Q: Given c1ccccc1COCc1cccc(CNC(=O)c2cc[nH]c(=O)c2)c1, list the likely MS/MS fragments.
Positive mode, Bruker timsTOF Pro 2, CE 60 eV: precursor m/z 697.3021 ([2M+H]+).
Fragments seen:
#mass/charge | height | annotation
70.030 | 24 | 
91.054 | 999 | C7H7+
100.076 | 33 | 
121.065 | 83 | C8H9O+
122.024 | 70 | C6H4NO2+
153.070 | 23 | 
172.076 | 30 | 
181.101 | 76 | C14H13+
184.076 | 495 | 
193.102 | 175 | C15H13+
198.091 | 81 | 
241.098 | 450 | C14H13N2O2+
Ion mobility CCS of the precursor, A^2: 256.7
